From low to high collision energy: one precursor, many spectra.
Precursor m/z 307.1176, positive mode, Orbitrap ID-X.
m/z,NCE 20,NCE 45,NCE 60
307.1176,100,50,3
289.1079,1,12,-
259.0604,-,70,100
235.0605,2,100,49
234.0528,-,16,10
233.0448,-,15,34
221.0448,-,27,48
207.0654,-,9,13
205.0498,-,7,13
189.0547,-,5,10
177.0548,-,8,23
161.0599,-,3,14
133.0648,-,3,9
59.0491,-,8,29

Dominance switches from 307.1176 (C16H19O6+) to 259.0604 (C14H11O5+) across the collision energy range.
Give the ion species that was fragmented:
[M+H]+
Which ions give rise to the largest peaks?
289.1079 C16H17O5+, 259.0604 C14H11O5+, 235.0605 C12H11O5+, 234.0528 C12H10O5+, 233.0448 C12H9O5+, 221.0448 C11H9O5+, 207.0654 C11H11O4+, 205.0498 C11H9O4+
What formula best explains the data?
C16H18O6
Class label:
1-benzopyrans
Proposed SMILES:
COc1c2c(cc3oc(CO)cc(=O)c13)OC(C(C)(C)O)C2
Identified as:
Cimifugin
